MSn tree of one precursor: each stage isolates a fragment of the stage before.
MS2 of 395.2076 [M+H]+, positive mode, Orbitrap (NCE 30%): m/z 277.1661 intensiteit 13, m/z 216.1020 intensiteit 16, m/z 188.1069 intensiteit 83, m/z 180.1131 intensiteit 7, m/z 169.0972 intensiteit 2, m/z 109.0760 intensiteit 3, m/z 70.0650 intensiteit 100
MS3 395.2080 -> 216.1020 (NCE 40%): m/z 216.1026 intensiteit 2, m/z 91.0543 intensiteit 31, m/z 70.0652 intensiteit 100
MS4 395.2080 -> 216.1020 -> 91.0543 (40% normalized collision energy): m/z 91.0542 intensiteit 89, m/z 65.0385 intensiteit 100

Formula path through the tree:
C22H27N4O3+ -(C9H13N3O)-> C13H14NO2+ -(C6H7NO2)-> C7H7+
Q: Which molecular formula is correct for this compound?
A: C22H26N4O3
Q: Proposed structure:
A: O=C(CCNC(=O)C1CCCN1C(=O)Cc1ccccc1)NCc1cccnc1
